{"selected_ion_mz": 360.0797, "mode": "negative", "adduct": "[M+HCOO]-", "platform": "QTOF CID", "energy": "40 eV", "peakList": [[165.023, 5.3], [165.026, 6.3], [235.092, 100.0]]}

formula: C13H18ClN3O2S
smiles: NC(=O)N1CCCC(C(=O)NCCc2ccc(Cl)s2)C1
